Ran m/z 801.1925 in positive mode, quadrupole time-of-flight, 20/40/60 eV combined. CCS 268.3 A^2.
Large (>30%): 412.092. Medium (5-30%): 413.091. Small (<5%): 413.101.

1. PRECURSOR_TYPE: [2M+Na]+
2. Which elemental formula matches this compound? C20H20ClNO5
3. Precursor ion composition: C40H40Cl2N2NaO10+
4. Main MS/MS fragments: 412.092 C20H20ClNNaO5+
5. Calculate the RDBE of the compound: 11
